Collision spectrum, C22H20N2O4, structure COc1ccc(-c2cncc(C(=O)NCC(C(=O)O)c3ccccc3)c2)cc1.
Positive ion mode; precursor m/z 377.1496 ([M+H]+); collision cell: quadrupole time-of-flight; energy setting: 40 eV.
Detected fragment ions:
m/z 184.076; 24 C12H10NO+ | 185.084; 86 C12H11NO+ | 212.071; 18 C13H10NO2+ | 214.081; 9 | 226.074; 7 C13H10N2O2+ | 229.097; 15 C13H13N2O2+ | 241.097; 100 C14H13N2O2+ | 377.150; 19 C22H21N2O4+.
